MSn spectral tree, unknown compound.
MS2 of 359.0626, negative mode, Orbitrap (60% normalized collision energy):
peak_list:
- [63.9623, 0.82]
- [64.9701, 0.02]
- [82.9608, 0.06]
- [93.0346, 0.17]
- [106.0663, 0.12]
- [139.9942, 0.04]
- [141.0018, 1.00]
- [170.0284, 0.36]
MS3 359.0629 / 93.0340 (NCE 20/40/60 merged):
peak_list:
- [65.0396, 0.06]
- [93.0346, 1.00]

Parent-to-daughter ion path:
C13H13F2N4O4S-, minus C7H8F2N4O3S gives C6H5O-
{"adduct": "[M-H]-", "formula": "C13H14F2N4O4S", "name": "4-({[1-(2,2-difluoroethyl)-1H-1,2,4-triazol-5-yl]methyl}(methyl)sulfamoyl)benzoic acid", "smiles": "CN(Cc1ncnn1CC(F)F)S(=O)(=O)c1ccc(C(=O)O)cc1"}
